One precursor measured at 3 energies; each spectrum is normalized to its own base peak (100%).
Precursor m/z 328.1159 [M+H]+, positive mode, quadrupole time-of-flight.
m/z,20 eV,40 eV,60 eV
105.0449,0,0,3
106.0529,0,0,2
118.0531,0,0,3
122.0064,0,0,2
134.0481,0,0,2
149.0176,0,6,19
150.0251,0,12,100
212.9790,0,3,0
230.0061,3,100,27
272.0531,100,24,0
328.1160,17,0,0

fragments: 272.0531 C10H14N3O2S2+; 230.0061 C7H8N3O2S2+
formula: C14H21N3O2S2
smiles: CCCn1c(SC(C)CC)nc2cc(S(N)(=O)=O)ccc21
